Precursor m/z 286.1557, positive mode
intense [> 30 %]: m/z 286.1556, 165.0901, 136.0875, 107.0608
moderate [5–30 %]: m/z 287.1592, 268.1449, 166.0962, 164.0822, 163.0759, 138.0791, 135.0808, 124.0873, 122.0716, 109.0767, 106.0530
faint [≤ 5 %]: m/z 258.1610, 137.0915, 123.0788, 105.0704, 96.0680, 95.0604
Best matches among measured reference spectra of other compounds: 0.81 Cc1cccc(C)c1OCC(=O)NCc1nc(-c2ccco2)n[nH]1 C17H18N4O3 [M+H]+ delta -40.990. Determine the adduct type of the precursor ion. [M+H]+. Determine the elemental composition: C16H19N3O2. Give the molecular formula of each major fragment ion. 165.0901 C10H13O2+; 136.0875 C7H10N3+; 107.0608 C6H7N2+. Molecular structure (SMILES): Cc1cccc(C)c1OCC(=O)N1CCc2[nH]ncc2C1. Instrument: Bruker timsTOF Pro 2. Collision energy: 20 eV. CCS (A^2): 174.7.
